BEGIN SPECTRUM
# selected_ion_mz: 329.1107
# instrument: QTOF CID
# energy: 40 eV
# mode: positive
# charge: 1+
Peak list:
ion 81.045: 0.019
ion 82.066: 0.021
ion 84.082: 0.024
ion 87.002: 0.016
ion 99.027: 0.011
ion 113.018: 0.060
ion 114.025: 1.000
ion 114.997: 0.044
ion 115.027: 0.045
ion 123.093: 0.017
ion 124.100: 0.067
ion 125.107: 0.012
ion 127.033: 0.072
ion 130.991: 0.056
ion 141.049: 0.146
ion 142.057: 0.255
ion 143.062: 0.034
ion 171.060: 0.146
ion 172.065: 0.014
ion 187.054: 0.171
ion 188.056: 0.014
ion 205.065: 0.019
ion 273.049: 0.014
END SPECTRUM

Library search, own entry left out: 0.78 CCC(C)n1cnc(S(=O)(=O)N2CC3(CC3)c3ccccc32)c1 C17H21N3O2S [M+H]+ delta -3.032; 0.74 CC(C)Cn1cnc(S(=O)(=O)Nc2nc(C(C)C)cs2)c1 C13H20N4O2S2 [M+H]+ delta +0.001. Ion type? [M+H]+. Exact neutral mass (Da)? 328.1028. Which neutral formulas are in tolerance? C21H16N2S (0.0 ppm), C13H20N4O2S2 (+2.0 ppm), C8H15F3N8OS (-2.3 ppm), C18H17FN2OS (-3.5 ppm); 69 CHNOPSFCl formulas within 10 ppm. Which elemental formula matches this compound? C13H20N4O2S2. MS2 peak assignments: 187.054 C7H11N2O2S+, 142.057 C6H10N2S+, 114.025 C4H6N2S+. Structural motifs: sulfonamide, imidazole, thiazole. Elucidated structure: CCCc1csc(NS(=O)(=O)c2cn(CC(C)C)cn2)n1.
